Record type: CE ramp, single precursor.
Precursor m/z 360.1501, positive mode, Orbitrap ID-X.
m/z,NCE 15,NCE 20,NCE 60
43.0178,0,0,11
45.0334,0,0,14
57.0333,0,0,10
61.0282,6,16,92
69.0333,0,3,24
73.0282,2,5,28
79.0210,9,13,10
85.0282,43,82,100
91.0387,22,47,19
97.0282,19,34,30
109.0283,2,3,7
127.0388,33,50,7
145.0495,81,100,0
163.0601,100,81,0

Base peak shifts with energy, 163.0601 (C6H11O5+) first, then 85.0282 (C4H5O2+) at the top of the ramp.
ADDUCT	[M+NH4]+
FORMULA	C12H22O11
CLASS	Fatty Acyls / Fatty acyl glycosides
SMILES	OC1C(OCC(O)C(O)C(O)C(O)C=O)OC(CO)C(O)C1O
NAME	Melibiose, pure
